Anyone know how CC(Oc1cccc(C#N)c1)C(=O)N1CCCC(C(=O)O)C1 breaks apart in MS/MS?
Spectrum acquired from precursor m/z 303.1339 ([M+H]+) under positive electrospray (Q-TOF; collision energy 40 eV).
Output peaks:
+++ [over 30%]:
84.0812 / 94.0658 / 102.0345 / 112.0762 / 118.0647 / 138.0923 / 140.1084 / 146.0607 / 156.1024
++ [5 to 30%]:
82.0655 / 110.0956 / 124.0738 / 130.0871 / 166.0868
